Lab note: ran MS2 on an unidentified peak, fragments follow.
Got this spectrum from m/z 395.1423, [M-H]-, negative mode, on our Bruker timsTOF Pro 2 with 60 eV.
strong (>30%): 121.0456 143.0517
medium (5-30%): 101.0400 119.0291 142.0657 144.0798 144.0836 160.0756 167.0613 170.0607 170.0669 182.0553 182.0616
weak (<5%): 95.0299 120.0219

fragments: 182.0616 C12H8NO-; 170.0607 C11H8NO-; 167.0613 C11H7N2-; 160.0756 C10H10NO-; 142.0657 C10H8N-; 121.0456 C8H6F-; 119.0291 C8H4F-; 101.0400 C8H5-
formula: C22H21FN2O4
groups: carboxylic acid; amide; benzene ring; aryl fluoride
smiles: CC(=O)N1C=Cc2ccccc2C1CC(=O)NC(CC(=O)O)c1ccc(F)cc1
